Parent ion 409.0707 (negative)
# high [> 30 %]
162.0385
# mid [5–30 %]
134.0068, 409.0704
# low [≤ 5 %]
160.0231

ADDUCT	[M-H]-
FORMULA	C18H19FN2O4S2
FRAGMENTS	162.0385 C9H8NS-, 160.0231 C9H6NS-, 134.0068 C7H4NS-
GROUPS	methoxy; sulfonamide; benzene ring; thiazole; aryl fluoride
SMILES	c1(OC)cc(F)c(S(=O)(=O)NCC(C)c2nc3ccccc3s2)cc1OC
NAME	N-[2-(1,3-benzothiazol-2-yl)propyl]-2-fluoro-4,5-dimethoxybenzene-1-sulfonamide
INSTRUMENT	Bruker timsTOF Pro 2
COLLISION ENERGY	20/40/60 eV combined
CCS	195.6
